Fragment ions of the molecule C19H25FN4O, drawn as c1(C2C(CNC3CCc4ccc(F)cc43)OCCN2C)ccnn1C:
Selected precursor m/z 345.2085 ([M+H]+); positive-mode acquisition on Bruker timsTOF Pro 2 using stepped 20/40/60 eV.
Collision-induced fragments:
86.0602:4[C4H8NO+] 96.0683:2[C5H8N2+] 100.0760:11[C5H10NO+] 109.0452:11[C7H6F+] 112.0759:4[C6H10NO+] 115.0546:23[C9H7+] 125.0714:44[C6H9N2O+] 133.0450:11[C9H6F+] 135.0609:100[C9H8F+] 182.1292:38[C9H16N3O+] 194.1288:3[C10H16N3O+] 211.1559:44[C10H19N4O+] 345.2094:4[C19H26FN4O+]
